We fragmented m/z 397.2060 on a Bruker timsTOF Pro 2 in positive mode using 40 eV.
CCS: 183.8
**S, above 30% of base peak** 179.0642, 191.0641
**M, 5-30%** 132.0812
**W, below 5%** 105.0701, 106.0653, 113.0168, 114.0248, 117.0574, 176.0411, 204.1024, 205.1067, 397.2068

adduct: [M+H]+
neutral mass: 396.1984
formula: C22H28N4OS
rdbe: 11
groups: secondary amine; tertiary amine; benzene ring; morpholine; imidazole; thiazole
smiles: Cc1nc2scc(C3CC3)n2c1CNCc1ccc(CN2CCOCC2)cc1
